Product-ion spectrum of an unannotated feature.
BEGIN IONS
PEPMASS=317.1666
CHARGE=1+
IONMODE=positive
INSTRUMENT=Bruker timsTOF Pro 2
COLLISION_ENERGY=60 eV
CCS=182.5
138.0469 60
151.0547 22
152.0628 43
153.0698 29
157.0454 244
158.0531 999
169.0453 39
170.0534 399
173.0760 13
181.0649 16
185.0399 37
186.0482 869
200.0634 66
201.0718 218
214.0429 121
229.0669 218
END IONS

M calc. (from [M+H]+): 317.1666 - 1.0073 = 316.1593 Da
Formula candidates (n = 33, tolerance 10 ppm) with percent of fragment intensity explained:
C18H21FN2O2 +2.0 ppm, 96%
C10H25FN4O4S +4.0 ppm, 77%
C11H18F2N8O +6.8 ppm, 83%
Note: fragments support C18H21FN2O2 best. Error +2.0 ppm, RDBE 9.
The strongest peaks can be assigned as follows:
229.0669 C14H10FO2+, loss of C4H12N2
214.0429 C13H7FO2+, loss of C5H15N2
201.0718 C13H10FO+, loss of C5H12N2O
186.0482 C12H7FO+, loss of C6H15N2O
170.0534 C12H7F+, loss of C6H15N2O2
158.0531 C11H7F+, loss of C7H15N2O2
157.0454 C11H6F+, loss of C7H16N2O2
Structural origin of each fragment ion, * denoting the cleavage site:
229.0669 *C(=O)c1ccc(-c2ccc(OC)cc2)cc1F
214.0429 *Oc1ccc(-c2ccc(C(*)=O)c(F)c2)cc1
201.0718 *c1ccc(-c2ccc(OC)cc2)cc1F
186.0482 *Oc1ccc(-c2ccc(*)c(F)c2)cc1
It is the C18H21FN2O2 compound drawn as COc1ccc(-c2ccc(C(=O)N(C)C(C)CN)c(F)c2)cc1.
